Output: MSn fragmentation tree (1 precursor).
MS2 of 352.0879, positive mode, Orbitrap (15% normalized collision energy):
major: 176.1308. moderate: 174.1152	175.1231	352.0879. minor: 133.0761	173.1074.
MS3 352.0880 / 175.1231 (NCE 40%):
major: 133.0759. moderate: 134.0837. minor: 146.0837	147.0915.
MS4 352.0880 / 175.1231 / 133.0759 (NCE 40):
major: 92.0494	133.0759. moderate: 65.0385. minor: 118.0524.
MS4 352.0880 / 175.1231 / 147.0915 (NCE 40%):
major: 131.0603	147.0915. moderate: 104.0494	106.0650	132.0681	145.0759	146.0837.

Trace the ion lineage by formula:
C16H19ClN3O2S+, minus C5H4ClNO2S gives C11H15N2+, minus C3H6 gives C8H9N2+
C16H19ClN3O2S+, minus C5H4ClNO2S gives C11H15N2+, minus C2H4 gives C9H11N2+
Question: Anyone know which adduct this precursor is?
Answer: [M+H]+
Question: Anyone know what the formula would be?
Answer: C16H18ClN3O2S
Question: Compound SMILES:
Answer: CC1CN(C)c2ccccc2N(S(=O)(=O)c2cncc(Cl)c2)C1
